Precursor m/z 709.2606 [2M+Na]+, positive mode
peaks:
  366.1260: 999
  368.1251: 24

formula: C18H21N3O2S
instrument: Bruker timsTOF Pro 2
collision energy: stepped 20/40/60 eV
ccs: 259.6
